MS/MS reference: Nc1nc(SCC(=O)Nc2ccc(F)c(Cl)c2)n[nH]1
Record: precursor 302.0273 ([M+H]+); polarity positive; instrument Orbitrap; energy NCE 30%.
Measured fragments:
strong (>30%): 157.018 129.023
weak (<5%): 147.033 117.023 70.040 62.018
